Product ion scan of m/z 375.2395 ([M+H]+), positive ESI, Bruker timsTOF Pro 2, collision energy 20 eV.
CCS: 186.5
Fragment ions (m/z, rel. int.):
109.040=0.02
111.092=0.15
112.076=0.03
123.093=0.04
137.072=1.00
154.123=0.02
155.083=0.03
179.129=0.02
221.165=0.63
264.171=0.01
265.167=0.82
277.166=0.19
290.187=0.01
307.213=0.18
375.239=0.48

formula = C20H30N4O3
smiles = CCn1ncc(C(=O)N2CCN(C(=O)C3CC3)C3(CCOCC3)CC2)c1C
name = 7-cyclopropanecarbonyl-10-(1-ethyl-5-methyl-1H-pyrazole-4-carbonyl)-3-oxa-7,10-diazaspiro[5.6]dodecane
